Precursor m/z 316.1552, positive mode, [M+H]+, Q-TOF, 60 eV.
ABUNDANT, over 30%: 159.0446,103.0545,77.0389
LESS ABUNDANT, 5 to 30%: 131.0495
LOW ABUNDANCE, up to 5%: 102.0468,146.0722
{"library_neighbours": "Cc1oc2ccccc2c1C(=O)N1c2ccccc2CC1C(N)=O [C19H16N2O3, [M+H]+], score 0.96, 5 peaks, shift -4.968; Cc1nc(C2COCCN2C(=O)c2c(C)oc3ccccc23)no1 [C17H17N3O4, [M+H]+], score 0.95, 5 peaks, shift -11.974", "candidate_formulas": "C18H21NO4 (+2.7 ppm), C10H26ClN5O2S (-5.2 ppm), C13H22ClN5O2 (+5.5 ppm), C18H22ClN3 (-7.3 ppm); 33 CHNOPSFCl formulas within 10 ppm", "formula": "C18H21NO4", "precursor_ion": "C18H22NO4+", "fragments": "159.0446 C10H7O2+; 131.0495 C9H7O+; 103.0545 C8H7+; 102.0468 C8H6+; 77.0389 C6H5+", "smiles": "Cc1oc2ccccc2c1C(=O)NC1CC(O)C12CCOCC2"}
